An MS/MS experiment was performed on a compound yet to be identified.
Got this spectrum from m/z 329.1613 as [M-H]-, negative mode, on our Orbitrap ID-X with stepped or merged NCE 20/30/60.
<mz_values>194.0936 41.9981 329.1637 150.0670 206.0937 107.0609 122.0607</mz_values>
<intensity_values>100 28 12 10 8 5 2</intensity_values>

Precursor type [M-H]-; M(neutral) = 329.1613 + 1.0073 = 330.1686 Da.
Within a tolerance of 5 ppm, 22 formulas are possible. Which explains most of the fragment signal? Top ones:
C12H23ClN8O +0.7 ppm, 100%
C11H23N8O2P +1.3 ppm, 100%
C17H22N4O3 -1.9 ppm, 100%
Candidate C17H22N4O3 preferred (-1.9 ppm, RDBE 9); candidates such as C12H23ClN8O achieve the same coverage only with more heteroatom kinds.
Going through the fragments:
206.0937 C10H12N3O2-, loss of C7H9NO
194.0936 C9H12N3O2-, loss of C8H9NO
150.0670 C7H8N3O-, loss of C10H13NO2
107.0609 C6H7N2-, loss of C11H14N2O3
41.9981 CNO-, loss of C16H21N3O2; cyanate
The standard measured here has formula C17H22N4O3 and structure Cc1cc(C)c(CNC(=O)c2n[nH]c3c2CC(C)OC3C)c(=O)[nH]1.
Can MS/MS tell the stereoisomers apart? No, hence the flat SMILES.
